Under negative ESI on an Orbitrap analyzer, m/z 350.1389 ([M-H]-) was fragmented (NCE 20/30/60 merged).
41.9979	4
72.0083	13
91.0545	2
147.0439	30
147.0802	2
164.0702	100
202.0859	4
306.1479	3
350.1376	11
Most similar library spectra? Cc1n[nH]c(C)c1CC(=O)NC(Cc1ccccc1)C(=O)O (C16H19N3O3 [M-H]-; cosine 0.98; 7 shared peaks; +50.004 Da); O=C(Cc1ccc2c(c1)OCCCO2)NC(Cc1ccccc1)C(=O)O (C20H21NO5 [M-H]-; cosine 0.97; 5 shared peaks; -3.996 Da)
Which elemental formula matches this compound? C21H21NO4
Structural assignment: Cc1cc2occ(CC(=O)NC(Cc3ccccc3)C(=O)O)c2cc1C
